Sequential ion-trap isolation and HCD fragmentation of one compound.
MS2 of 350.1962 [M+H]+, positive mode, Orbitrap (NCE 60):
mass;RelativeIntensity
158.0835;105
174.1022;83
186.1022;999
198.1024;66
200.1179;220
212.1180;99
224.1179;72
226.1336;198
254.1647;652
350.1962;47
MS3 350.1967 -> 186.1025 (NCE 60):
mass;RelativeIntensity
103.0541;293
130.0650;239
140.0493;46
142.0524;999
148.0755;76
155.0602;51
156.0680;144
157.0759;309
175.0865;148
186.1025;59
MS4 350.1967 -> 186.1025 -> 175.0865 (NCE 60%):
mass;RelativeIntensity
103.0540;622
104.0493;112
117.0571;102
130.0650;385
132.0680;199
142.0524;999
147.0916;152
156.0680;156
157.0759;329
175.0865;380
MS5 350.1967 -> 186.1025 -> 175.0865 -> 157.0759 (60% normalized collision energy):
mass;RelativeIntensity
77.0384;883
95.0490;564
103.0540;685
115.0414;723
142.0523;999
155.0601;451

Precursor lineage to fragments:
C20H24N5O+ -(C9H12N2O)-> C11H12N3+
formula	C20H23N5O
smiles	Cc1cc(C)c2ccc(N3CCC(COc4cnccn4)CC3)nc2n1
